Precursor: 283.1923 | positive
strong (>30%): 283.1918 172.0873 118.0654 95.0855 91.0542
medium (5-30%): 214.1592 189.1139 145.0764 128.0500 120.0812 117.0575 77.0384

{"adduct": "[M+H]+", "neutral_mass": "282.1844", "formula": "C17H22N4", "smiles": "c1ncn(Cc2ccc(CNC3CC4CCC3C4)cc2)n1", "instrument": "Bruker timsTOF Pro 2", "collision_energy": "stepped 20/40/60 eV", "ccs": "177.6"}
